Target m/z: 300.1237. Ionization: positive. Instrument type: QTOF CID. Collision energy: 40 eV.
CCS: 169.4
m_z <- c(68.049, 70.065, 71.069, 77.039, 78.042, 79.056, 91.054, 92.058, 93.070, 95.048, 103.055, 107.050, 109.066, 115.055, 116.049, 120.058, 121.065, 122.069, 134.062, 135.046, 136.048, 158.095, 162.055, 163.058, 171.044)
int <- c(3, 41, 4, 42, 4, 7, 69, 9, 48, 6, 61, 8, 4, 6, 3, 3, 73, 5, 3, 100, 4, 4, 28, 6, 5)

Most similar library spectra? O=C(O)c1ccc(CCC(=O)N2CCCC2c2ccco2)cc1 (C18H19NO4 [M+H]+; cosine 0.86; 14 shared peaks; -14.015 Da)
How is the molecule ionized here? [M+H]+
Determine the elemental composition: C17H17NO4
Exercise: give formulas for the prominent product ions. 135.046 C8H7O2+; 121.065 C8H9O+; 103.055 C8H7+; 93.070 C7H9+; 91.054 C7H7+
Key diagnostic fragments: 91.054 = benzyl/tropylium; 77.039 = phenyl; 70.065 = pyrrolinium (proline/pyrrolidine immonium)
Predicted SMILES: O=C(O)c1cccc(CC(=O)N2CCCC2c2ccco2)c1
